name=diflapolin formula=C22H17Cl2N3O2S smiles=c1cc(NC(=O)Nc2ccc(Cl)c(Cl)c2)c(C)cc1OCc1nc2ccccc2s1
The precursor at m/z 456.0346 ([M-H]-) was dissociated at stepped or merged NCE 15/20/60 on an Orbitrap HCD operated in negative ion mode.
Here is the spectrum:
m/z 159.9724;100  134.0068;13  148.0222;11  295.0543;11  121.0530;8  308.0124;4  123.9954;3
